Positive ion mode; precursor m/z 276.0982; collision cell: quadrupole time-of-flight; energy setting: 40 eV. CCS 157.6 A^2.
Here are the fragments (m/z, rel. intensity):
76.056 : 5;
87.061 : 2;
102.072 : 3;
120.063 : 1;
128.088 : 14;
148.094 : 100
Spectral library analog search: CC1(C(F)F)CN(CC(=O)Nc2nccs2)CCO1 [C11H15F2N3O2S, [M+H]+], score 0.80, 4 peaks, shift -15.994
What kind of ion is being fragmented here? [M+H]+
Possible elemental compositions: C11H15F2N3OS (+1.9 ppm), C12H18ClNO4 (-5.5 ppm), C6H18FN5O2S2 (+8.5 ppm), C7H18ClN3O6 (+9.1 ppm); 28 CHNOPSFCl formulas within 10 ppm
State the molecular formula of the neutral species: C11H15F2N3OS
Enter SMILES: CC1CN(CC(=O)Nc2nccs2)CCC1(F)F
